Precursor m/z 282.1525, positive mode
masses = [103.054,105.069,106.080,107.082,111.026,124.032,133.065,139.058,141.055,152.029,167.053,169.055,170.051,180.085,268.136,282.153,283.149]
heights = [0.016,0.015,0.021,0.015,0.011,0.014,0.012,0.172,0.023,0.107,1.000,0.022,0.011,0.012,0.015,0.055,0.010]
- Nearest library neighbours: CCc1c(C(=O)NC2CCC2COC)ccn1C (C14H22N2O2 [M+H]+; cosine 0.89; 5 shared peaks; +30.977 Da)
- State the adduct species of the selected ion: [M+H-H2O]+
- Proposed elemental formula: C15H25NO3S
- Number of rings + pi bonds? 4
- Structure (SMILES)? CN(CC(C)(CO)CO)C(=O)c1ccc(C(C)(C)C)s1
- Instrument: Bruker timsTOF Pro 2
- Which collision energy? 40 eV
- CCS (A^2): 168.3
